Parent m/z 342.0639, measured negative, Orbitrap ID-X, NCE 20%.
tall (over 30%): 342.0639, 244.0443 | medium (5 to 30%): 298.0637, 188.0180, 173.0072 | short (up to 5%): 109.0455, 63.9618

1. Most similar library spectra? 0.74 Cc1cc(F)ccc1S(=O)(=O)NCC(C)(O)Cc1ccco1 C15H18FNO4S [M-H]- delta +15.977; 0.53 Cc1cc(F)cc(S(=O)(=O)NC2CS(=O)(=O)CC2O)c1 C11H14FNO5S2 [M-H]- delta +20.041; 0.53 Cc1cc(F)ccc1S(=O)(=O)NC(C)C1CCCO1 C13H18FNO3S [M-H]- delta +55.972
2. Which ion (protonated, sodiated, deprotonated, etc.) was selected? [M-H]-
3. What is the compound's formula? C15H18FNO3S2
4. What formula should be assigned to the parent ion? C15H17FNO3S2-
5. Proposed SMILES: CC(O)(CNS(=O)(=O)Cc1cccc(F)c1)Cc1ccsc1
